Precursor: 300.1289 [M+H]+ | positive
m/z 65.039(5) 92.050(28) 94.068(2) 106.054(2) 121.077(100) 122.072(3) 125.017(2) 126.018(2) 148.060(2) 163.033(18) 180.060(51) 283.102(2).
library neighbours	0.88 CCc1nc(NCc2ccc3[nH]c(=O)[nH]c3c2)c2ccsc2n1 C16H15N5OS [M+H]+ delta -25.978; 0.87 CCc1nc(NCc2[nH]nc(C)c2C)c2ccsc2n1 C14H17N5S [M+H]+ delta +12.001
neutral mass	299.1205
formula	C15H17N5S
precursor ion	C15H18N5S+
groups	pyridine; thiophene; pyrimidine
smiles	CCc1nc(NCc2ncccc2NC)c2ccsc2n1
instrument	Bruker timsTOF Pro 2
collision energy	40 eV
ccs	169.5
